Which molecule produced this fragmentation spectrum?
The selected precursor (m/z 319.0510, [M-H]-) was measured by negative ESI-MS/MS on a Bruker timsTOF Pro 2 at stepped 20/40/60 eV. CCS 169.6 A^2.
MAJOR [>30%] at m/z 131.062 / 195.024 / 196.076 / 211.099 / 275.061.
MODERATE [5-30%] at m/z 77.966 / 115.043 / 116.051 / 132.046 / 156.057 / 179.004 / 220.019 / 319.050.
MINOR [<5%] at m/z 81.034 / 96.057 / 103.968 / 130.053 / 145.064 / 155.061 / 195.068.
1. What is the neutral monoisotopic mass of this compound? 320.0579
2. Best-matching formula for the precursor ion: C13H11N4O4S-
3. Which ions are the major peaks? 275.061 C12H11N4O2S-; 195.024 C8H7N2O2S-; 115.043 C8H5N-
4. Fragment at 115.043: C8H5N-
5. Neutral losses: CO2 (carbon dioxide) to 275.061
6. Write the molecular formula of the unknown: C13H12N4O4S
7. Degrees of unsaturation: 10
8. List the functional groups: carboxylic acid, aniline nitrogen, nitrile, sulfonamide, benzene ring, pyrazole
9. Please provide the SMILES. Cc1cccc(S(=O)(=O)Nc2cc(C(=O)O)n(C)n2)c1C#N
